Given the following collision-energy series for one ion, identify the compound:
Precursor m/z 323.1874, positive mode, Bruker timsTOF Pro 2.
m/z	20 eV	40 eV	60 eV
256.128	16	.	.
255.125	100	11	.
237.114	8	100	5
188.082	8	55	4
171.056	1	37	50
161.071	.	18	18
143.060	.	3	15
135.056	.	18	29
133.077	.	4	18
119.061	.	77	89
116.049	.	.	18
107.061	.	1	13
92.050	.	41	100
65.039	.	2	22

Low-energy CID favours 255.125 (C14H15N4O+), whereas high-energy CID favours 92.050 (C6H6N+).
Question: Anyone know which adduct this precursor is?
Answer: [M+H]+
Question: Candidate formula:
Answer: C19H22N4O
Question: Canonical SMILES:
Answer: O=C(Nc1cccc(NC2CCCC2)c1)c1ccnc(C2CC2)n1
